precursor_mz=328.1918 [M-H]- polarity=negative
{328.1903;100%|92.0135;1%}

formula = C20H27NO3
smiles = CC12CCC3C(CCC45OC4C(O)=C(C#N)CC35C)C1CCC2O
name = Trilostane
instrument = Orbitrap ID-X
collision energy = 20% (normalized)
